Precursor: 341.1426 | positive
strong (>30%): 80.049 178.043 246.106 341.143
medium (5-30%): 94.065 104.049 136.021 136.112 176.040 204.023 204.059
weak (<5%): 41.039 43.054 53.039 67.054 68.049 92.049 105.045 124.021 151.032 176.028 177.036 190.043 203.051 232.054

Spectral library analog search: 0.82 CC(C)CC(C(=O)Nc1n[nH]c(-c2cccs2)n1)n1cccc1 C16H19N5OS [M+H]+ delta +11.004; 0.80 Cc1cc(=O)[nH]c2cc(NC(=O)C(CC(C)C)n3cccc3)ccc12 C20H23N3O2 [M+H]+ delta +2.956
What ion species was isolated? [M+H]+
Formula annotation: C18H20N4OS
Product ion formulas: 246.106 C13H16N3S+; 204.059 C10H10N3S+; 204.023 C9H6N3OS+; 178.043 C8H8N3S+; 176.040 C9H8N2S+; 136.112 C9H14N+; 94.065 C6H8N+; 80.049 C5H6N+
Please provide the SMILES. CC(C)CC(C(=O)Nc1nc(-c2cccnc2)cs1)n1cccc1
Instrument: Orbitrap ID-X, MSn scans merged into one pseudo-MS2
CE: NCE 20/40/45/60 merged
